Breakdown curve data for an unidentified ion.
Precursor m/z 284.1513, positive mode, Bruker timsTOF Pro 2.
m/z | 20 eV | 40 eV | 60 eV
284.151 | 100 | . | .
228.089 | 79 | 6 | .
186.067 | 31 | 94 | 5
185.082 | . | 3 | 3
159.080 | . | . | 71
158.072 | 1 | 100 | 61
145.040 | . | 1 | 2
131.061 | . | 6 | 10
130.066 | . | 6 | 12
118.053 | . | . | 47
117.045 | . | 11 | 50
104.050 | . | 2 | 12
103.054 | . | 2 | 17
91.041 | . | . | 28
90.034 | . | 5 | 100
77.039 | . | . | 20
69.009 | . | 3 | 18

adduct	[M+H]+
fragments	228.089 C11H10N5O+, 158.072 C9H8N3+, 118.053 C7H6N2+, 117.045 C7H5N2+, 77.039 C6H5+, 69.009 C2HN2O+
formula	C15H17N5O
smiles	Cc1nnc(-c2ccc(-c3nc(C(C)(C)C)no3)cc2)[nH]1
